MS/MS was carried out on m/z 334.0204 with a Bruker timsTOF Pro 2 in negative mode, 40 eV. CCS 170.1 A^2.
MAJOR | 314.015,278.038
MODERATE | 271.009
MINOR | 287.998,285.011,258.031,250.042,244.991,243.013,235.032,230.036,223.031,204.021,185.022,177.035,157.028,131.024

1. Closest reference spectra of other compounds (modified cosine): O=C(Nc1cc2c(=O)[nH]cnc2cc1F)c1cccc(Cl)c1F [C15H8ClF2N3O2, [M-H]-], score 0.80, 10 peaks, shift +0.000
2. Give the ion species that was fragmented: [M-H]-
3. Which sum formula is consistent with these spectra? C15H8ClF2N3O2
4. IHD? 12
5. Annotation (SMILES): O=C(Nc1cc2c(=O)[nH]cnc2cc1F)c1ccc(F)c(Cl)c1
